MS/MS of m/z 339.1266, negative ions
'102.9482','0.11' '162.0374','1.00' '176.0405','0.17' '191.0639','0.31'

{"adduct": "[M-H]-", "formula": "C18H20N4OS", "fragments": "191.0639 C10H11N2S-, 176.0405 C9H8N2S-, 162.0374 C9H8NS-", "smiles": "Cc1ccc(C)c2sc(N(C)CC(=O)NCc3cccnc3)nc12", "instrument": "Orbitrap ID-X", "collision_energy": "NCE 60"}
